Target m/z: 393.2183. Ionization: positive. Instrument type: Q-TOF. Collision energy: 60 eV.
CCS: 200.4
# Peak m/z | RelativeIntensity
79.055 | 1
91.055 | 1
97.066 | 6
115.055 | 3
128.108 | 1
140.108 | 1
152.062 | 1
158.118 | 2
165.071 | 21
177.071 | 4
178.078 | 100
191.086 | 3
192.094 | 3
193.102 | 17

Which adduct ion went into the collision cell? [M+H]+. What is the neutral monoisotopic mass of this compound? 392.2100. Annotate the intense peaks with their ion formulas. 193.102 C15H13+, 178.078 C14H10+, 177.071 C14H9+, 165.071 C13H9+, 97.066 C6H9O+. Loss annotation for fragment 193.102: C9H16N2O3. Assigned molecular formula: C24H28N2O3. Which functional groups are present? urea, benzene ring, morpholine. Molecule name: N-(6-phenyl-2,3-dihydro-1H-inden-1-yl)-1,9-dioxa-4-azaspiro[5.5]undecane-4-carboxamide. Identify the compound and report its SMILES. O=C(NC1CCc2ccc(-c3ccccc3)cc21)N1CCOC2(CCOCC2)C1.
